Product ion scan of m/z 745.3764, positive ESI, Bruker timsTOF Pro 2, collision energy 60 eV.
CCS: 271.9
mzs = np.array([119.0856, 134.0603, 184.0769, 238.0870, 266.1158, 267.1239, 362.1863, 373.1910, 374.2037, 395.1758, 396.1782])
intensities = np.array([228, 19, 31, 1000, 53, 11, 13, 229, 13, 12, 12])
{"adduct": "[2M+H]+", "neutral_mass": "372.1838", "formula": "C24H24N2O2", "fragments": "373.1910 C24H25N2O2+, 266.1158 C17H16NO2+, 238.0870 C15H12NO2+, 119.0856 C9H11+", "smiles": "Cc1ccccc1CCNC(=O)c1cccc(C(=O)N(C)c2ccccc2)c1", "name": "N1-methyl-N3-[2-(2-methylphenyl)ethyl]-N1-phenylbenzene-1,3-dicarboxamide"}
